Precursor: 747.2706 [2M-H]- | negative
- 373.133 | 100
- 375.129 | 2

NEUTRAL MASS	374.1397
FORMULA	C20H23ClN2O3
FRAGMENTS	373.133 C20H22ClN2O3-
INSTRUMENT	Bruker timsTOF Pro 2
COLLISION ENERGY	20 eV
CCS	273.3
